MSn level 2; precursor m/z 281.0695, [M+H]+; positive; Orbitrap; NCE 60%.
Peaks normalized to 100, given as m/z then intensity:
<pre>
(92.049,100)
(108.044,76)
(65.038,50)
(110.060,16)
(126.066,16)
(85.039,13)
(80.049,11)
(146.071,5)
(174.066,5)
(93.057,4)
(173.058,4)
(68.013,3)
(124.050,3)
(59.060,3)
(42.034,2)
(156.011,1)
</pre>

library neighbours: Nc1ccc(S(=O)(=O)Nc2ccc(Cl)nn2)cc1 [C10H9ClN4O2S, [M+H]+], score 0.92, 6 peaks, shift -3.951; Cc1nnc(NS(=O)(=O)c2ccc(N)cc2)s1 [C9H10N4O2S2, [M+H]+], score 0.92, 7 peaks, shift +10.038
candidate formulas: C11H12N4O3S (-2.8 ppm), C9H6F2N8O (-3.7 ppm), C6H15F2N2O6P (-4.8 ppm); 21 CHNOPSFCl formulas within 5 ppm
formula: C11H12N4O3S
precursor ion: C11H13N4O3S+
fragments: 126.066 C5H8N3O+; 93.057 C6H7N+; 92.049 C6H6N+
class: Benzene and substituted derivatives / Benzenesulfonamides
smiles: COc1cc(NS(=O)(=O)c2ccc(N)cc2)ncn1
name: sulfamonomethoxine
